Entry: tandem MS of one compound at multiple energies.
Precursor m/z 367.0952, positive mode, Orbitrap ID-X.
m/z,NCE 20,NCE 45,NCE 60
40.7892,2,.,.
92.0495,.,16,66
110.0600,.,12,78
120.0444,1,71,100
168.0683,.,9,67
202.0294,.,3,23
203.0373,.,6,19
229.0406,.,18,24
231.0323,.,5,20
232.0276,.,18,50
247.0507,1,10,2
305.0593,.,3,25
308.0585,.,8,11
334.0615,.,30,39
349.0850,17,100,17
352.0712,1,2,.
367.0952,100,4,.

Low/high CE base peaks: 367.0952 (C19H16ClN4O2+) / 120.0444 (C7H6NO+).
Adduct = [M+H]+
Fragments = 349.0850 C19H14ClN4O+; 334.0615 C18H11ClN4O+; 305.0593 C17H10ClN4+; 232.0276 C11H7ClN3O+; 231.0323 C12H8ClN2O+; 203.0373 C11H8ClN2+; 168.0683 C11H8N2+; 120.0444 C7H6NO+
Formula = C19H15ClN4O2
Smiles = COc1c(Cl)cc2c([nH]c3cnccc32)c1NC(=O)c1cccnc1C
